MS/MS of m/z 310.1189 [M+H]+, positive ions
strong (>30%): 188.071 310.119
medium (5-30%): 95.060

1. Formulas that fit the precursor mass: C17H15N3O3 (+0.9 ppm), C15H17F2N3S (+1.6 ppm), C11H21Cl2N5O (-2.2 ppm), C15H20NO4P (-4.4 ppm); 19 CHNOPSFCl formulas within 5 ppm
2. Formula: C17H15N3O3
3. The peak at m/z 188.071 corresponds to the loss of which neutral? C6H6N2O
4. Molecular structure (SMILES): Cc1ccc2c(c1)C(=O)N(C(C)C(=O)Nc1cccnc1)C2=O
5. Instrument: Orbitrap ID-X
6. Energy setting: 20% (normalized)
